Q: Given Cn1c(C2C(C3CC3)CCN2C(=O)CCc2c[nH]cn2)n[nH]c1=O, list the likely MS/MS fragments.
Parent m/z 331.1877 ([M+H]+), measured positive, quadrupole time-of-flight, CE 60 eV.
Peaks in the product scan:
123.0564, 17
110.0974, 8
100.0513, 3
95.0611, 53
81.0451, 100
68.0507, 2
